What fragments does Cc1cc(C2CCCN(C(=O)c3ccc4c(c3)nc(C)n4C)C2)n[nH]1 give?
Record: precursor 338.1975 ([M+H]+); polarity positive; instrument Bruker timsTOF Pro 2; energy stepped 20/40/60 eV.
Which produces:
173.0716 (1.00) <C10H9N2O+>; 145.0764 (0.47) <C9H9N2+>; 338.1984 (0.28) <C19H24N5O+>; 104.0497 (0.09) <C7H6N+>; 130.0530 (0.08) <C8H6N2+>
Collision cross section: 185.8
